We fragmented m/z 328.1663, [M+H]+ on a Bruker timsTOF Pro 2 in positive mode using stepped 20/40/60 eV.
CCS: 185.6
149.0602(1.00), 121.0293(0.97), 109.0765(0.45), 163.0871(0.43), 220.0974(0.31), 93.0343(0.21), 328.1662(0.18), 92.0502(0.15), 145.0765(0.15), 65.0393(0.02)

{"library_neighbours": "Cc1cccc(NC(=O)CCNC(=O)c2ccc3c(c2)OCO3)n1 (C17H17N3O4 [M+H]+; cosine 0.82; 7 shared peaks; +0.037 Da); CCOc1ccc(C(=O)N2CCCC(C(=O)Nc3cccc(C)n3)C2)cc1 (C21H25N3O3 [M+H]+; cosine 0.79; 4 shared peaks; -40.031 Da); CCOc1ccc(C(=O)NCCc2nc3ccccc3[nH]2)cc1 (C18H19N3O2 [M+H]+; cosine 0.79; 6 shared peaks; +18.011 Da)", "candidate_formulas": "C11H21N9OS (+0.1 ppm), C18H21N3O3 (+2.2 ppm), C18H24ClF2N (+7.6 ppm), C12H26ClN3O5 (+8.9 ppm); 36 CHNOPSFCl formulas within 10 ppm", "formula": "C18H21N3O3", "fragments": "220.0974 C12H14NO3+; 163.0871 C9H11N2O+; 149.0602 C9H9O2+; 121.0293 C7H5O2+; 109.0765 C6H9N2+", "groups": "amide, benzene ring, pyridine", "smiles": "CCOc1ccc(C(=O)NCCC(=O)Nc2ccc(C)cn2)cc1", "name": "3-[(4-ethoxyphenyl)formamido]-N-(5-methylpyridin-2-yl)propanamide"}
